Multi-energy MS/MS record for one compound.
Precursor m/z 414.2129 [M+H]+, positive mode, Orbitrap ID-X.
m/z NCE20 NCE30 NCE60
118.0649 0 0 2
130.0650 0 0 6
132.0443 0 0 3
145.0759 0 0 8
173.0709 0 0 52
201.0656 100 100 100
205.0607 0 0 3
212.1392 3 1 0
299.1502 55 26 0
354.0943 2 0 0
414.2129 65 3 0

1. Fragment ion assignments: 299.1502 C16H19N4O2+; 201.0656 C11H9N2O2+; 173.0709 C10H9N2O+
2. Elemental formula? C21H27N5O4
3. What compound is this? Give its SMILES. Cc1c[nH]c(=O)n1-c1ccc(C(=O)N2CCN(CC(=O)N3CCOCC3)CC2)cc1
